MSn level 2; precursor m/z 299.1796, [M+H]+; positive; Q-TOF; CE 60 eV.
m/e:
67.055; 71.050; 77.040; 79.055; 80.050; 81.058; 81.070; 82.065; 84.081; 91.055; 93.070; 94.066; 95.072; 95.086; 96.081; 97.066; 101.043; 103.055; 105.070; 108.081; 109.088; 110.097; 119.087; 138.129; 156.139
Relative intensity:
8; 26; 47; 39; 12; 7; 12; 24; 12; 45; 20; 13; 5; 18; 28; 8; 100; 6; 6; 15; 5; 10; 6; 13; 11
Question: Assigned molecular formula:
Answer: C15H26N2O2S
Question: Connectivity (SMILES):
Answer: O=C(NCC1CCCS1)N1CCC(C2CCCO2)CC1
